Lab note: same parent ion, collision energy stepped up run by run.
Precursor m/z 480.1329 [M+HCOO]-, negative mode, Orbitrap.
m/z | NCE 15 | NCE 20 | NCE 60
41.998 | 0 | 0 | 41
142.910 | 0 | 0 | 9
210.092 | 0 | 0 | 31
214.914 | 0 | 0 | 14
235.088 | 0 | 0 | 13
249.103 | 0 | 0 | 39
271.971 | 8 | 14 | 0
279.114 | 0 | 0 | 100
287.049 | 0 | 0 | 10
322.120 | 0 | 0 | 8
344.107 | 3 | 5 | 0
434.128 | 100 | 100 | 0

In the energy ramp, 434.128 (C24H21ClN3O3-) starts as the base peak and 279.114 (C17H15N2O2-) ends as it.
FORMULA	C24H22ClN3O3
SMILES	Cc1ccc(C(=O)Nc2ccc(C(=O)NCCNC(=O)c3ccccc3Cl)cc2)cc1
